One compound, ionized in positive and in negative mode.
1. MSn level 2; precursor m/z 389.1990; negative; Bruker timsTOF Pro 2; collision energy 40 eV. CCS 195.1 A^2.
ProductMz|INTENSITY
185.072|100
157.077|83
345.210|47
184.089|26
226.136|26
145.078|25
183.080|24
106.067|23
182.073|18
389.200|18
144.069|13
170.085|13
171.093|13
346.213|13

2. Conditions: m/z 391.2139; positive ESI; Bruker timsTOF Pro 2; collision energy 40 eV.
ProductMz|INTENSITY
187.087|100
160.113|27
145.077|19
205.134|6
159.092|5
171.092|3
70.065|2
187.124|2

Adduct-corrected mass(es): 390.2063 from 389.1990 as [M-H]-; 390.2066 from 391.2139 as [M+H]+.
Composition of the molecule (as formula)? C23H26N4O2. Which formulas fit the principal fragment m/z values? from the [M+H]+ precursor, 205.134 C12H17N2O+, 187.087 C11H11N2O+, 160.113 C11H14N+, 159.092 C10H11N2+, 145.077 C9H9N2+. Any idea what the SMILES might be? Cc1ccc(N2CCCC(NC(=O)CCc3nc4c(C)cccc4[nH]3)C2=O)cc1.
